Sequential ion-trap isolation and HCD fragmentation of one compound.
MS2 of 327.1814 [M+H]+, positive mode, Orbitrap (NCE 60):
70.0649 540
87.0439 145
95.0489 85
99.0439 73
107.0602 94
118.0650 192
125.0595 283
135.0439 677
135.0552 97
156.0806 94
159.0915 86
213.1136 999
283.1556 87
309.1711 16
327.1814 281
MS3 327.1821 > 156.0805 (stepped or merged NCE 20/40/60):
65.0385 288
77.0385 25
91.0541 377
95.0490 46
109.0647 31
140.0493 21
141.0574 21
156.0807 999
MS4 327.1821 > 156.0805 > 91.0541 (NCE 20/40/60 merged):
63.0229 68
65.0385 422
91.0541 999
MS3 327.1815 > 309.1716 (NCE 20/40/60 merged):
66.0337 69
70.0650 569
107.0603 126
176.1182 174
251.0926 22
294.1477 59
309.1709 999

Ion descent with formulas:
C18H23N4O2+ -(H2O)-> C18H21N4O+
Formula: C18H22N4O2
Class: Azaspirodecane derivatives
Smiles: Cc1cccc(-c2nnc(C)c(N3CCC4(CC3)OCCO4)n2)c1
